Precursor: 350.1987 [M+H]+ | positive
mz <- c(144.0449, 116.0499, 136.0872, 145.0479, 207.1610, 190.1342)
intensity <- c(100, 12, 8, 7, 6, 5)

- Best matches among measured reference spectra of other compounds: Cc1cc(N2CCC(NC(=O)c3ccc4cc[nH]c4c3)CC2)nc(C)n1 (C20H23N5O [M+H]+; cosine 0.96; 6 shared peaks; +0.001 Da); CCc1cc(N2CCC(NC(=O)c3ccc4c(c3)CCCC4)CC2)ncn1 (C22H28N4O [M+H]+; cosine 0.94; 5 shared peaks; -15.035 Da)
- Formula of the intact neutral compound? C20H23N5O
- Formula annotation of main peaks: 207.1610 C11H19N4+, 190.1342 C11H16N3+, 144.0449 C9H6NO+, 136.0872 C7H10N3+, 116.0499 C8H6N+
- Which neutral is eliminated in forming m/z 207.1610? C9H5NO
- Can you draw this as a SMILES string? Cc1cc(N2CCC(NC(=O)c3ccc4[nH]ccc4c3)CC2)nc(C)n1
- MS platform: Bruker timsTOF Pro 2
- Collision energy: 40 eV
